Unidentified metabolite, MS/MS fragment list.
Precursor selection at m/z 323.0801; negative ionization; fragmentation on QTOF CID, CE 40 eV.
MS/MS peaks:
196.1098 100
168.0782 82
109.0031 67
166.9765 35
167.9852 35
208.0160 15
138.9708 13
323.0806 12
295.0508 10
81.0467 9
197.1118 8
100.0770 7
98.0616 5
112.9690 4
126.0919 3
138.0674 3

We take [M-H]-, so the intact neutral weighs 323.0801 + 1.0073 = 324.0874 Da.
Accurate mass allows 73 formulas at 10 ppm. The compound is C11H15F3N4O2S (+1.8 ppm, 5 rings plus double bonds).
Sub-formulas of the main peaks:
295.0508 C9H10F3N4O2S-, loss of ethylene (C2H4)
167.9852 C3HF3N3S-, loss of C8H13NO2
126.0919 C7H12NO-, loss of C4H2F3N3OS
100.0770 C5H10NO-, loss of C6H4F3N3OS
98.0616 C5H8NO-, loss of C6H6F3N3OS
Fragment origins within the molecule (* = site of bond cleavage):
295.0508 *C(*)N(CCCCO)C(=O)Nc1nnc(C(F)(F)F)s1
167.9852 *Nc1nnc(C(F)(F)F)s1
126.0919 *N(CCCCO)C1CC1
98.0616 *CN(C(*)=O)C1CC1
What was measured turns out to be O=C(Nc1nnc(C(F)(F)F)s1)N(CCCCO)C1CC1, i.e. C11H15F3N4O2S.
